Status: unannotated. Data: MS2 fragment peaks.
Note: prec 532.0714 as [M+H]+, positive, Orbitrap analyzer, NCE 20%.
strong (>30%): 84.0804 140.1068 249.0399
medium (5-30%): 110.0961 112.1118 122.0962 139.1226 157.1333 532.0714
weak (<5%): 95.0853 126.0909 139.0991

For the [M+H]+ case the neutral comes to 532.0714 - 1.0073 = 531.0641 Da.
The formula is C21H21F3IN3O2 (+2.0 ppm, RDBE 11).
Which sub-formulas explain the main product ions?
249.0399 C13H6F3NO+, loss of C8H16IN2O
157.1333 C8H17N2O+, loss of C13H5F3INO
140.1068 C8H14NO+, loss of C13H8F3IN2O
122.0962 C8H12N+, loss of C13H10F3IN2O2
112.1118 C7H14N+, loss of C14H8F3IN2O2
110.0961 C7H12N+, loss of C14H10F3IN2O2
84.0804 C5H10N+, loss of C16H12F3IN2O2; tetrahydropyridinium (piperidine type)
Annotated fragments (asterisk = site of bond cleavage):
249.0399 *C(=O)c1ccc(F)c(F)c1Nc1ccc(*)cc1F
157.1333 *N1CC(O)(C2CCCCN2)C1
140.1068 *CC(O)(C*)C1CCCCN1
84.0804 *C1CCCCN1
The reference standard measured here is Cobimetinib, C21H21F3IN3O2, O=C(c1ccc(F)c(F)c1Nc1ccc(I)cc1F)N1CC(O)(C2CCCCN2)C1.
What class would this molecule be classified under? Benzoic acids and derivatives
